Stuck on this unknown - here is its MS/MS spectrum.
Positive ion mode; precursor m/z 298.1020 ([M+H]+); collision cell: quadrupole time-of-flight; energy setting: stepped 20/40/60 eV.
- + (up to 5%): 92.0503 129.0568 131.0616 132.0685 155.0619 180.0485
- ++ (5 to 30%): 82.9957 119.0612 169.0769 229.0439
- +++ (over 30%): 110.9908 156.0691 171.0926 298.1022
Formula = C16H15N3OS
Smiles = O=C(c1ccsc1)N1CCCC1c1nc2ccccc2[nH]1
